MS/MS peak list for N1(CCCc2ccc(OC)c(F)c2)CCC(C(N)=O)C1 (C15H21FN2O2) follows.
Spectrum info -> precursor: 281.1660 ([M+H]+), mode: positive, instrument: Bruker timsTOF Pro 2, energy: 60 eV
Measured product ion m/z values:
Mass	INTENSITY
77.040	25
82.066	4
83.030	6
84.081	8
91.055	8
95.029	4
96.038	23
98.061	2
105.034	16
109.045	26
124.032	9
139.056	100
Ion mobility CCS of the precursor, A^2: 161.5
